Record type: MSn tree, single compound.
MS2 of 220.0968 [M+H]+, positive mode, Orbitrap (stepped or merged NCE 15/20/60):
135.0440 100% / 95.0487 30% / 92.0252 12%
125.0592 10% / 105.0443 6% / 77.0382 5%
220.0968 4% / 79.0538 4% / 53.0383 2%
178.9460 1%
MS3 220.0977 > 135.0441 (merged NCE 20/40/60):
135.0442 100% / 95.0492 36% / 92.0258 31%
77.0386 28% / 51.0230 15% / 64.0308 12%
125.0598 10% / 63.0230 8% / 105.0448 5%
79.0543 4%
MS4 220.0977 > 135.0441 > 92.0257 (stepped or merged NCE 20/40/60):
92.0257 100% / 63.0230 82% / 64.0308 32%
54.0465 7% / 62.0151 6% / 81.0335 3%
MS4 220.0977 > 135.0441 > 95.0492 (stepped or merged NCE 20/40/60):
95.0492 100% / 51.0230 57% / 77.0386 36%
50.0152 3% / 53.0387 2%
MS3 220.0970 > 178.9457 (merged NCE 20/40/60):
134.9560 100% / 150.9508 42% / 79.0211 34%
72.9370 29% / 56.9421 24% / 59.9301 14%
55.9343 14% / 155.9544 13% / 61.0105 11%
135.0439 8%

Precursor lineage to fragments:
C12H14NO3+ -(C4H7NO)-> C8H7O2+ -(C2H3O)-> C6H4O+
C12H14NO3+ -(C4H7NO)-> C8H7O2+ -(C2O)-> C6H7O+
Proposed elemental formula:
C12H13NO3
Name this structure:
aniracetam
Identify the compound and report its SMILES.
COc1ccc(C(=O)N2CCCC2=O)cc1
